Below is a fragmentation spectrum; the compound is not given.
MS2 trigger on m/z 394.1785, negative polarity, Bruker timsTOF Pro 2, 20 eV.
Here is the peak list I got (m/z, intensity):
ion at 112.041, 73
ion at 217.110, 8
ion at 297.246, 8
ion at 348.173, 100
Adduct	[M+HCOO]-
Formula	C18H24FN3O3
Smiles	CCOc1ccc(CN2CC(N3CC(C(=O)NC)CC3=O)C2)cc1F
Name	1-{1-[(4-ethoxy-3-fluorophenyl)methyl]azetidin-3-yl}-N-methyl-5-oxopyrrolidine-3-carboxamide
